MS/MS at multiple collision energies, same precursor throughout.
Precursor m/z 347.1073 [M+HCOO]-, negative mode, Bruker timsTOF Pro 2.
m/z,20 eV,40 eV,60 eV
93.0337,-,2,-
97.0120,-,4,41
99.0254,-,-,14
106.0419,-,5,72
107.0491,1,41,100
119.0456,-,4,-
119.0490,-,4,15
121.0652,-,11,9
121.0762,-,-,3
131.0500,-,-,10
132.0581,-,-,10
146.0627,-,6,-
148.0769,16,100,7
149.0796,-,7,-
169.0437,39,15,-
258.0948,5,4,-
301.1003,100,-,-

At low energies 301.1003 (C16H17N2O2S-) dominates the spectrum; 107.0491 (C7H7O-) does so at high energies.
Formula: C16H18N2O2S
Smiles: Cc1ccsc1CNC(=O)NC1COc2ccccc2C1
